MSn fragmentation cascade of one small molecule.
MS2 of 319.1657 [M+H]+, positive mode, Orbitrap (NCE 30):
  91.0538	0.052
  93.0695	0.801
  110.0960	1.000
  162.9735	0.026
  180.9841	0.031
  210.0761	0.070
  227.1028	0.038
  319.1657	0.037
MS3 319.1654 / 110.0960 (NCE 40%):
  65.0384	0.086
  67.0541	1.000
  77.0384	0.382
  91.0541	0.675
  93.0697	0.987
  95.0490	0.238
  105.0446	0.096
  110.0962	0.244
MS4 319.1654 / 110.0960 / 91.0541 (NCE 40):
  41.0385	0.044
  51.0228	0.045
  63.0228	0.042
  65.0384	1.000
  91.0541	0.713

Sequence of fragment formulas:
C17H23N2O4+, minus C10H11NO4 gives C7H12N+, minus H5N gives C7H7+
1. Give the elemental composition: C17H22N2O4
2. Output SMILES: COc1cc(NC(=O)N2C3C=CCC2CC3)cc(OC)c1OC
